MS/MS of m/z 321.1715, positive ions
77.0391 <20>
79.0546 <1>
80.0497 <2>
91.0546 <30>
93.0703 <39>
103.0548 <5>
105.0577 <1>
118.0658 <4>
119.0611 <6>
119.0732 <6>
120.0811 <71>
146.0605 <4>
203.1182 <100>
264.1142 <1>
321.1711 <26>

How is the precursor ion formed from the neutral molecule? [M+H]+
Give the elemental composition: C19H20N4O
Which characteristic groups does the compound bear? urea, benzene ring, imidazole
Annotated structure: C=CCNC(=O)NCc1ccc(Cn2cnc3ccccc32)cc1
MS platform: Bruker timsTOF Pro 2
Energy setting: stepped 20/40/60 eV
CCS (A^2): 178.2
